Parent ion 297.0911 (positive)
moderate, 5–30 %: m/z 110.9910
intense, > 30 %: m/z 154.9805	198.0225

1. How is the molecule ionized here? [M+H]+
2. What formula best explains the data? C13H16N2O4S
3. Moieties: carboxylic acid, amide, lactam, piperazine, thiophene
4. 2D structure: CC(C)C1C(=O)NCCN1C(=O)c1ccc(C(=O)O)s1
5. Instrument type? Bruker timsTOF Pro 2
6. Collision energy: 40 eV
7. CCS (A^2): 168.4
